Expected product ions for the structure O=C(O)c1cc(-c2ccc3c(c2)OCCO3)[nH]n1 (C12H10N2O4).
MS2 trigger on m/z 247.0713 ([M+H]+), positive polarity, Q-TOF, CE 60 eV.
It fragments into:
75.024 (31)
89.039 (15)
91.055 (24)
101.039 (14)
102.035 (72)
130.029 (32)
148.040 (100)
156.045 (10)
